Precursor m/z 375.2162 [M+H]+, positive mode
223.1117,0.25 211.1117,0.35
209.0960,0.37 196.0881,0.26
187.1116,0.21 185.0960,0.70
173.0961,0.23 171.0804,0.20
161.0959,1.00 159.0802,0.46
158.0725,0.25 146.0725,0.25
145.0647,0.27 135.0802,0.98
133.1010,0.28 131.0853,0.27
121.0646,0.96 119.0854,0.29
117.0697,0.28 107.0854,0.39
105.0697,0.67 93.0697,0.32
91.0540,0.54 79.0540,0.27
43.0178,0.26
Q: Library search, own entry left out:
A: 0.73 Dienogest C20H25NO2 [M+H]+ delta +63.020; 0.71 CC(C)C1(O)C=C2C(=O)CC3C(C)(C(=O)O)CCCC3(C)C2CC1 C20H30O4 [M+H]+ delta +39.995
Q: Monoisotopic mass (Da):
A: 374.2093
Q: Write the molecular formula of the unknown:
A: C22H30O5
Q: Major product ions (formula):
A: 185.0960 C13H13O+; 161.0959 C11H13O+; 159.0802 C11H11O+; 135.0802 C9H11O+; 121.0646 C8H9O+; 107.0854 C8H11+; 105.0697 C8H9+; 91.0540 C7H7+
Q: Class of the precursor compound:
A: Hydroxysteroids
Q: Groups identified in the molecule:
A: ketone; alcohol; steroid-type tetracycle
Q: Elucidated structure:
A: CC1CC2C(C(O)CC3(C)C2CCC3(O)C(=O)CO)C2(C)C=CC(=O)C=C12
Q: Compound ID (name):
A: methylprednisolone
Q: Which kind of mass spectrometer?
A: Orbitrap ID-X
Q: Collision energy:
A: NCE 60%
